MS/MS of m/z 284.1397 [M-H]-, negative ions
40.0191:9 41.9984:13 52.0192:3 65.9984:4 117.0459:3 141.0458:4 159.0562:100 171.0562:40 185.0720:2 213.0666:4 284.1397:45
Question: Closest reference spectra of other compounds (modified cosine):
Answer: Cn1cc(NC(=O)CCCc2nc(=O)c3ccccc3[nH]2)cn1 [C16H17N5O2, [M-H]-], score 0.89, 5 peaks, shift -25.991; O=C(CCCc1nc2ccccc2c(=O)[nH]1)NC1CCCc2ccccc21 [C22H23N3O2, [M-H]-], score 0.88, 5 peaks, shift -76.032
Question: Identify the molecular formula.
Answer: C16H19N3O2
Question: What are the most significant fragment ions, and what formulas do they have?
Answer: 171.0562 C10H7N2O-, 159.0562 C9H7N2O-, 141.0458 C9H5N2-, 41.9984 CNO-, 40.0191 C2H2N-
Question: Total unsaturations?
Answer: 9
Question: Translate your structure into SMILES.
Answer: CC1CC1NC(=O)CCCc1nc2ccccc2c(=O)[nH]1
Question: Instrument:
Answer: Orbitrap ID-X, MSn scans merged into one pseudo-MS2
Question: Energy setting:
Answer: stepped or merged NCE 20/40/45/60
